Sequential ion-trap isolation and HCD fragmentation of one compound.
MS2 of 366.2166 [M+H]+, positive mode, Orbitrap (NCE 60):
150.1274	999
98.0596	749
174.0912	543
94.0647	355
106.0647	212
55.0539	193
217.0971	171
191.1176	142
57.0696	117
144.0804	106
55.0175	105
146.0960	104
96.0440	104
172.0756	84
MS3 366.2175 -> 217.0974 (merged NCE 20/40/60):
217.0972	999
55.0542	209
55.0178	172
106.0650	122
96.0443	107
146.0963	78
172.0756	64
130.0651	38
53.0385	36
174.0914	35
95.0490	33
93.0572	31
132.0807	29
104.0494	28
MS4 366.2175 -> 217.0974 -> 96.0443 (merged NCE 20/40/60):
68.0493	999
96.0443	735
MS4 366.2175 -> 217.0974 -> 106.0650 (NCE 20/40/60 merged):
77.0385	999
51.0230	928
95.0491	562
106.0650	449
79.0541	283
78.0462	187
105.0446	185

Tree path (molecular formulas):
C22H28N3O2+ -(C10H15N)-> C12H13N2O2+ -(C7H7NO)-> C5H6NO+
C22H28N3O2+ -(C10H15N)-> C12H13N2O2+ -(C5H5NO2)-> C7H8N+
Question: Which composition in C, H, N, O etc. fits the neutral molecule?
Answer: C22H27N3O2
Question: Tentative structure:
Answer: CC(C)(C)c1ccc(NC(=O)NCC2CC(=O)N(c3ccccc3)C2)cc1
